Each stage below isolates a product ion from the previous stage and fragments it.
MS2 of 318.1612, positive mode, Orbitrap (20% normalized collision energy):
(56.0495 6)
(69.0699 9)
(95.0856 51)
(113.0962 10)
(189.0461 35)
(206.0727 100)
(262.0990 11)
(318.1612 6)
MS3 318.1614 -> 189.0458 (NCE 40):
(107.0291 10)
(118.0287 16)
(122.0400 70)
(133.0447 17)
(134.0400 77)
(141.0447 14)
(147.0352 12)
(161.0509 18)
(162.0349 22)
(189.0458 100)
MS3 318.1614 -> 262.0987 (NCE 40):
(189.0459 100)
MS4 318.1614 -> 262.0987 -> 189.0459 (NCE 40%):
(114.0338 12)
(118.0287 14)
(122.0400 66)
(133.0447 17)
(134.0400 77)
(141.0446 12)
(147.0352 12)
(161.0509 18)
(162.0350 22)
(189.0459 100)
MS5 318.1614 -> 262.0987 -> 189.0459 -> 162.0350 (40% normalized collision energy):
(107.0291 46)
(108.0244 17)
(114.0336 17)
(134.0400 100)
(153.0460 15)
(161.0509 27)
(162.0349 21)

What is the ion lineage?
C17H21FN3O2+ -(C7H15NO)-> C10H6FN2O+
C17H21FN3O2+ -(C4H8)-> C13H13FN3O2+ -(C3H7NO)-> C10H6FN2O+ -(CHN)-> C9H5FNO+
1. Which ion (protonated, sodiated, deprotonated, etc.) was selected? [M+H]+
2. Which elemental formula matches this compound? C17H20FN3O2
3. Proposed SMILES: O1CCC(NC(=O)c2cnn(-c3ccccc3F)c2)CC1(C)C
